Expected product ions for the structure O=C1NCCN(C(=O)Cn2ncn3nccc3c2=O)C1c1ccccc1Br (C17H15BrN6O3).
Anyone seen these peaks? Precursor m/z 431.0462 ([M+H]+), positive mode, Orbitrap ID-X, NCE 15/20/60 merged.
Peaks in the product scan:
>30% | 95.0238 [C4H3N2O+] 149.0457 [C6H5N4O+] 177.0406 [C7H5N4O2+]
5-30% | 99.0551 [C4H7N2O+] 113.0344 [C4H5N2O2+] 183.9756 [C7H7BrN+] 227.0180 [C9H12BrN2+] 255.0126 [C10H12BrN2O+]
<5% | 122.0349 134.0360 219.0989 [C9H11N6O+] 220.0830 [C9H10N5O2+]
